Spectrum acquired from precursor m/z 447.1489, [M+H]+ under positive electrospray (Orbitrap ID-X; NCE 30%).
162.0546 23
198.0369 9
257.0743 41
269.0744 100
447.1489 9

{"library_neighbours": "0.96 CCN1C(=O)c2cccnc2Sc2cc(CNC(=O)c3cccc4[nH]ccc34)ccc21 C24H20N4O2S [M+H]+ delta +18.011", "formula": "C24H22N4O3S", "name": "4-ACETAMIDO-N-[(6-ETHYL-5-OXO-5,6-DIHYDROPYRIDO[2,3-B][1,5]BENZOTHIAZEPIN-9-YL)METHYL]BENZAMIDE", "smiles": "CCN1C(=O)c2cccnc2Sc2cc(CNC(=O)c3ccc(NC(C)=O)cc3)ccc21"}
